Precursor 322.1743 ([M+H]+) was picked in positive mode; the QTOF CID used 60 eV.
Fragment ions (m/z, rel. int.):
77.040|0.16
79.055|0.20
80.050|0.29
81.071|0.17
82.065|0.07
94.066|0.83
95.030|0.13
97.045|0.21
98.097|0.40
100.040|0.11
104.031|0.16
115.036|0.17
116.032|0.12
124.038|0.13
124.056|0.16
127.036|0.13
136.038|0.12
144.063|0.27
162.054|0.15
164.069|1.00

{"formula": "C14H22F3N3O2", "smiles": "CC(C)C1(O)CN(C(=O)NCC23CNCC2(C(F)(F)F)C3)C1"}
